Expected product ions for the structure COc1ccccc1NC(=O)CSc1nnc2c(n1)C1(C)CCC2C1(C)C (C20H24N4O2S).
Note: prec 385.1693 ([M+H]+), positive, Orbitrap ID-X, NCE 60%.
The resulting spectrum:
idx, m/z, norm. int., ion
1, 163.0323, 36, C8H7N2S+
2, 164.0401, 43, C8H8N2S+
3, 165.0480, 55, 
4, 192.0589, 40, C9H10N3S+
5, 204.0225, 31, 
6, 220.0539, 82, C10H10N3OS+
7, 234.1059, 100, C12H16N3S+
8, 262.1007, 89, C13H16N3OS+
